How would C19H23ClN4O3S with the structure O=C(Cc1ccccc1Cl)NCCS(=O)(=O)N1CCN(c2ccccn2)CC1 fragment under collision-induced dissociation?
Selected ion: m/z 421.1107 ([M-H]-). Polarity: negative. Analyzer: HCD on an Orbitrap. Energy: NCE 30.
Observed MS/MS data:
44.9977  0.07
64.9697  0.27 HO2S-
94.9801  0.06
125.0156  0.21
136.0395  0.11
180.0293  0.90
226.0645  1.00
317.0680  0.05
